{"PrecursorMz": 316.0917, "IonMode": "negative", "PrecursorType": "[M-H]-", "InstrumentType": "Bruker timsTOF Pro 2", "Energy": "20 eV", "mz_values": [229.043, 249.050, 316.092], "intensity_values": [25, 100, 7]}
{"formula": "C13H14F3N3O3", "smiles": "O=C(NC1CCN(CC(F)(F)F)C1=O)c1conc1C1CC1"}
